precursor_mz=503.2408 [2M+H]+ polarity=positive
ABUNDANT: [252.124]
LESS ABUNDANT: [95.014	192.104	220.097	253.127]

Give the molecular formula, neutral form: C13H17NO4
2D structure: COC(=O)C1CCN(C(=O)c2ccoc2)CC1C
Instrument: Bruker timsTOF Pro 2
Energy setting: 40 eV
CCS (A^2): 227.4
